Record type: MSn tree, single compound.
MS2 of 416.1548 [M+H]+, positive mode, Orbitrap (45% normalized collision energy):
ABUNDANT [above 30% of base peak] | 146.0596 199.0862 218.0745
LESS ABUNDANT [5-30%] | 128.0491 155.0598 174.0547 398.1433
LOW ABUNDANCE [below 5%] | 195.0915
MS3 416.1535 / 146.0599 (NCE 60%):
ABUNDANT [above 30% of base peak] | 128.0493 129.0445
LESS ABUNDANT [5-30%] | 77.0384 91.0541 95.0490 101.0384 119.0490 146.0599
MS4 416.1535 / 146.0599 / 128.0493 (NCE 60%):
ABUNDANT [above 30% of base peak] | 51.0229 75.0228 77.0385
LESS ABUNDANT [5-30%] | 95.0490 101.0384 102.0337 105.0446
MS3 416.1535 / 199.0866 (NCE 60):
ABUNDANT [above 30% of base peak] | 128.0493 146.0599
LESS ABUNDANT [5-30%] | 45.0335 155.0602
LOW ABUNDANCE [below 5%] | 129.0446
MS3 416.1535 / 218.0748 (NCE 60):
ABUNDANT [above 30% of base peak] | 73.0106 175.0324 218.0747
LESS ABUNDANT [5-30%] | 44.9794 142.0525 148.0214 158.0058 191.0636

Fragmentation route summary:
C23H22N5OS+, minus C11H11N3S gives C12H11N2O+
C23H22N5OS+, minus C12H10N2O gives C11H12N3S+
{"formula": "C23H21N5OS", "smiles": "Cc1csc(-c2ccc(N3CCN(C(=O)c4ccc5ccccc5n4)CC3)nc2)n1", "name": "2-{4-[5-(4-METHYL-1,3-THIAZOL-2-YL)PYRIDIN-2-YL]PIPERAZINE-1-CARBONYL}QUINOLINE"}
